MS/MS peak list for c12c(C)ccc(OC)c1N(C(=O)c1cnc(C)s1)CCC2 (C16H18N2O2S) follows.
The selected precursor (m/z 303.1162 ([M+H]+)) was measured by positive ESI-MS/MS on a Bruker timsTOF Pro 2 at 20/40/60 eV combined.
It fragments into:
303.117:1.00 [C16H19N2O2S+]
189.079:0.20 [C11H11NO2+]
176.071:0.15 [C10H10NO2+]
176.108:0.11 [C11H14NO+]
148.076:0.08 [C9H10NO+]
203.079:0.07
161.084:0.07 [C10H11NO+]
133.053:0.07 [C8H7NO+]
144.081:0.06 [C10H10N+]
162.091:0.06 [C10H12NO+]
204.102:0.06 [C12H14NO2+]
120.081:0.06 [C8H10N+]
247.067:0.05
130.066:0.05 [C9H8N+]
160.076:0.05 [C10H10NO+]
99.014:0.05 [C4H5NS+]
100.022:0.05 [C4H6NS+]
170.097:0.04 [C12H12N+]
146.061:0.04 [C9H8NO+]
126.001:0.04 [C5H4NOS+]
Ion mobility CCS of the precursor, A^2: 169.3
